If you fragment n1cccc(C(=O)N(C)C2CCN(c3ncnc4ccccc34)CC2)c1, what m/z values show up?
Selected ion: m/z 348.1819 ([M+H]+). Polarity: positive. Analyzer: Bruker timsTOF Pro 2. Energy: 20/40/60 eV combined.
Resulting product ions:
# s (> 30 %)
158.072 [C9H8N3+],348.183 [C20H22N5O+]
# m (5–30 %)
78.035 [C5H4N+],106.029 [C6H4NO+],129.045 [C8H5N2+],131.061 [C8H7N2+],184.087 [C11H10N3+],212.119 [C13H14N3+]
# w (≤ 5 %)
157.065,203.119 [C12H15N2O+]
CCS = 186.0
